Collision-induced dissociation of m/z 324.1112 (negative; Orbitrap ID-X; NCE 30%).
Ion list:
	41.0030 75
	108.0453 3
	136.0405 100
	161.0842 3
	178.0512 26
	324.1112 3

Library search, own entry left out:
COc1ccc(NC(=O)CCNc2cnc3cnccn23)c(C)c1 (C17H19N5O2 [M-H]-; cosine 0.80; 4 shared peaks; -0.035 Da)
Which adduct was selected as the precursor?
[M-H]-
Theoretical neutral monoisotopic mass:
325.1175
Which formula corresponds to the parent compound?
C16H15N5O3
Assign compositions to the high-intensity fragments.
178.0512 C9H8NO3-, 136.0405 C7H6NO2-, 108.0453 C6H6NO-, 41.0030 C2HO-
The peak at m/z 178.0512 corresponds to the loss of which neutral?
C7H6N4
Substructures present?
amide; benzene ring; imidazole
Elucidated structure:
c1(NCCC(=O)Nc2ccc3c(c2)OCO3)cnc2cnccn12
What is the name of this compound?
N-(2H-1,3-BENZODIOXOL-5-YL)-3-({IMIDAZO[1,2-A]PYRAZIN-3-YL}AMINO)PROPANAMIDE
